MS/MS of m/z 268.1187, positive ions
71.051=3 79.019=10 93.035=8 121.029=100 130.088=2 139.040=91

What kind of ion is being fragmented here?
[M+H]+
Candidate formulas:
C13H17NO5 (+2.8 ppm), C11H19F2NO2S (+3.6 ppm), C13H18ClN3O (-9.0 ppm); 15 CHNOPSFCl formulas within 10 ppm
What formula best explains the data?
C13H17NO5
Major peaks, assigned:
139.040 C7H7O3+; 121.029 C7H5O2+; 79.019 C5H3O+
Unsaturation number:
6
Candidate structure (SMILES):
Cc1oc(CN(C)C(=O)C2CCCO2)cc1C(=O)O
Instrument:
Bruker timsTOF Pro 2
Which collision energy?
40 eV
CCS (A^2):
161.7
